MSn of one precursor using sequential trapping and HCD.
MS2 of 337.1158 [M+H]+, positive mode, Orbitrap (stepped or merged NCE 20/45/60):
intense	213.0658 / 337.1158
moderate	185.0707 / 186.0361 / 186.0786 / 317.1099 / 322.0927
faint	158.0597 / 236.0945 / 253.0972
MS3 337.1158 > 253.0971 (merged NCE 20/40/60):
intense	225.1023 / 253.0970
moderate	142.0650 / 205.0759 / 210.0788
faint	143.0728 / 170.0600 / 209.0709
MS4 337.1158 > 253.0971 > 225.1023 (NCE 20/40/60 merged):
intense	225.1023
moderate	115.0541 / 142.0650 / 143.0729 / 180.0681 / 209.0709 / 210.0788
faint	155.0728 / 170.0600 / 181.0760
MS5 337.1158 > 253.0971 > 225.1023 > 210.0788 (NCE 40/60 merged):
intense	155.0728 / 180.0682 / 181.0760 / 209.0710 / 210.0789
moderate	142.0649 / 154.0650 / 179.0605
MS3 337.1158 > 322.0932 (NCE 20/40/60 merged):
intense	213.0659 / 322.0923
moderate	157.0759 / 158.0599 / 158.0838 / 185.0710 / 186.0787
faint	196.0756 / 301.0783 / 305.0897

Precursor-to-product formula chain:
C17H16F3N2O2+ -(C2H3F3)-> C15H13N2O2+ -(CO)-> C14H13N2O+ -(CH3)-> C13H10N2O+
C17H16F3N2O2+ -(CH3)-> C16H13F3N2O2+
1. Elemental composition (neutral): C17H15F3N2O2
2. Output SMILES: COc1ccc(-c2cccnc2)cc1NC(=O)C1(C(F)(F)F)CC1
